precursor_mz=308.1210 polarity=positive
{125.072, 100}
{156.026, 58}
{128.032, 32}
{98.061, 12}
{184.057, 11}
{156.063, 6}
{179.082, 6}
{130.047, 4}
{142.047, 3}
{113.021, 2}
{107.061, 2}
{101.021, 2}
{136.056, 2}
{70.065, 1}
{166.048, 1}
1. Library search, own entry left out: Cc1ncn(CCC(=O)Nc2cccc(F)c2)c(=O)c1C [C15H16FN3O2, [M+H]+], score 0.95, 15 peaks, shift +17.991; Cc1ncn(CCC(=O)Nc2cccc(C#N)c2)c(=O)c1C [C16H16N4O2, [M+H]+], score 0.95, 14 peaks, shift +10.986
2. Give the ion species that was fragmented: [M+H]+
3. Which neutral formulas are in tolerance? C10H13N9O3 (-1.3 ppm), C10H18F5N3S (-1.4 ppm), C15H15F2N3O2 (+1.6 ppm), C18H17N3S (-1.9 ppm), C18H14FN3O (+5.3 ppm); 37 CHNOPSFCl formulas within 10 ppm
4. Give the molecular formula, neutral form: C15H15F2N3O2
5. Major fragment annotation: 184.057 C9H8F2NO+, 179.082 C9H11N2O2+, 156.063 C8H8F2N+, 156.026 C7H4F2NO+, 128.032 C6H4F2N+
6. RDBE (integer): 9
7. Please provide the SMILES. c1(F)cc(F)cc(NC(=O)CCn2cnc(C)c(C)c2=O)c1
8. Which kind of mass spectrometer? Bruker timsTOF Pro 2
9. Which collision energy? 40 eV
10. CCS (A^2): 174.3
